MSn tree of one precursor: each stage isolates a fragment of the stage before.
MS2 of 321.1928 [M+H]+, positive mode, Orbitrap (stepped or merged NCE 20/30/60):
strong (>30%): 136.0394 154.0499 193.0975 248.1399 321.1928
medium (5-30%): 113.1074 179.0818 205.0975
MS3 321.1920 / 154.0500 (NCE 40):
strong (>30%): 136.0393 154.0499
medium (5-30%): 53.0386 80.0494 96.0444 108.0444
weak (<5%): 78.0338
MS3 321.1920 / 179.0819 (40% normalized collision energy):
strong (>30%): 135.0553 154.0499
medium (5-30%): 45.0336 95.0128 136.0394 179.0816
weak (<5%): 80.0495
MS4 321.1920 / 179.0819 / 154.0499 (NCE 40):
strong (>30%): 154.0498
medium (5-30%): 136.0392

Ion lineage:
C16H25N4O3+, minus C7H14N2O gives C9H11N2O2+
MolecularFormula: C16H24N4O3
Structure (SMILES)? CCNC(=O)CN1CCCN(C(=O)c2cccn(C)c2=O)CC1
